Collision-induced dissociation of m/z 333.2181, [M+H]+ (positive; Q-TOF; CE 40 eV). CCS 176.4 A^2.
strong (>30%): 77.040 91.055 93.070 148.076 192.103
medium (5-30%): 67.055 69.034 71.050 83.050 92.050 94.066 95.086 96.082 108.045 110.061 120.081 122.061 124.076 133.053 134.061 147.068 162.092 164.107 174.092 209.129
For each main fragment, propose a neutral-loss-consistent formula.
192.103 C11H14NO2+, 148.076 C9H10NO+, 124.076 C7H10NO+, 122.061 C7H8NO+, 108.045 C6H6NO+, 93.070 C7H9+, 91.055 C7H7+, 77.040 C6H5+
Ion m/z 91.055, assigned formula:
C7H7+
Assign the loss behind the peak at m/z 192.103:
C8H15NO
Formula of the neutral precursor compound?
C19H28N2O3
Q: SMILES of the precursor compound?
COC1CC(NCc2ccncc2OCC2CCOC2)C12CCC2
So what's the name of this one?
3-methoxy-N-({3-[(oxolan-3-yl)methoxy]pyridin-4-yl}methyl)spiro[3.3]heptan-1-amine
